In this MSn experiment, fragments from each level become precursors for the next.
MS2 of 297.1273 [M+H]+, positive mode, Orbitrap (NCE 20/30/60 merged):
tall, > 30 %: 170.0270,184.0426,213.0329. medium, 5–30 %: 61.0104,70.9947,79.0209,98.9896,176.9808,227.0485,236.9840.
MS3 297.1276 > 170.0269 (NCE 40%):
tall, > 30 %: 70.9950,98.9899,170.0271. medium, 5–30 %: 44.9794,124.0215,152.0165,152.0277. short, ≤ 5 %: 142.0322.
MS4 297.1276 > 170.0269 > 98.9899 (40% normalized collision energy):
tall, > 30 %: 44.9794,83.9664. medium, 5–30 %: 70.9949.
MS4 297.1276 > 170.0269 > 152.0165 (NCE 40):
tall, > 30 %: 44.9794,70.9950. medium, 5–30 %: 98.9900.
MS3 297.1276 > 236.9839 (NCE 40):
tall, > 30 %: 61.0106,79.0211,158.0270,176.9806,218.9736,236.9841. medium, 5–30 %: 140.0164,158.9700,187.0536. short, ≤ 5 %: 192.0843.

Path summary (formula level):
C14H21N2O3S+ -(C7H13NO)-> C7H8NO2S+ -(H2O)-> C7H6NOS+
1. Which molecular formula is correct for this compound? C14H20N2O3S
2. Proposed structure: COC(=O)c1nc(CCNC(=O)C(C)C2CC2)sc1C
